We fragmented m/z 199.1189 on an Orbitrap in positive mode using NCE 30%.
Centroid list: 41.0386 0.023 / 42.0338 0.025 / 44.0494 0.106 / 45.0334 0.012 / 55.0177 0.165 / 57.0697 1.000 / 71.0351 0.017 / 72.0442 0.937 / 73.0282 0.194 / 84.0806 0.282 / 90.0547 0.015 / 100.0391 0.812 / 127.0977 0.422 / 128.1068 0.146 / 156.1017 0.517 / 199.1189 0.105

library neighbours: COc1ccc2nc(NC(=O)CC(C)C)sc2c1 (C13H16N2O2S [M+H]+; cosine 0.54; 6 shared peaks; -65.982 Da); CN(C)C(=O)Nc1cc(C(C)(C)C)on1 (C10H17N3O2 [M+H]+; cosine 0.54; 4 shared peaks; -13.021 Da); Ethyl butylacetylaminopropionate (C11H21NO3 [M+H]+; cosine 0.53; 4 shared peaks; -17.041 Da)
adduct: [M+H]+
formula: C8H14N4O2
groups: carboxylic acid
smiles: CC(C(=O)O)n1nnnc1C(C)(C)C
